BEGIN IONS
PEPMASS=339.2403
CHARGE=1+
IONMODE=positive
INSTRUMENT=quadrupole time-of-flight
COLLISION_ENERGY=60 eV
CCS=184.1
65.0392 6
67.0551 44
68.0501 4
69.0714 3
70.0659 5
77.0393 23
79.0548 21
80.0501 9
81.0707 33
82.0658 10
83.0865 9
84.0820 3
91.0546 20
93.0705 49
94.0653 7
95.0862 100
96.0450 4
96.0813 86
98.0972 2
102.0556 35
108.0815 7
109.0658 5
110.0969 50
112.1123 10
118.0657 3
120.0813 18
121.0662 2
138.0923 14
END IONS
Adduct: [M+H]+
Formula: C17H30N4O3
Smiles: COC1(C)CCCN(C(=O)NC(C)c2nc(C(C)(C)C)no2)CC1
